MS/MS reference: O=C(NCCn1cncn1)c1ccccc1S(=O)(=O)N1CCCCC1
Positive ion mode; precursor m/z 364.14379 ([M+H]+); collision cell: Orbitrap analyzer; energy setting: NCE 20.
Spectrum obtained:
86.09638(44) = C5H12N+; 96.05570(2) = C4H6N3+; 210.02235(27) = C9H8NO3S+; 252.06923(8) = C12H14NO3S+; 279.05514(100) = C11H11N4O3S+; 295.11185(18) = C14H19N2O3S+; 364.14389(5) = C16H22N5O3S+
